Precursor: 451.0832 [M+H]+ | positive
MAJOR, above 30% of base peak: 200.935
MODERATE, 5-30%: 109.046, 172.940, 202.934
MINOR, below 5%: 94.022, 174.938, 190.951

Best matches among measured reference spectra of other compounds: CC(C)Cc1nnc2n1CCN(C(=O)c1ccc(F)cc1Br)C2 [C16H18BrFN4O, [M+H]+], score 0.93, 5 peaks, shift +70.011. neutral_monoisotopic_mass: 450.0754. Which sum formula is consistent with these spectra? C21H21BrF2N2O2. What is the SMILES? CN(Cc1cccc(F)c1)C(=O)C1CCCN(C(=O)c2ccc(Br)c(F)c2)C1. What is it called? 1-(4-bromo-3-fluorobenzoyl)-N-[(3-fluorophenyl)methyl]-N-methylpiperidine-3-carboxamide. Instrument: Bruker timsTOF Pro 2. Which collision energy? 60 eV. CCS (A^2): 199.2.
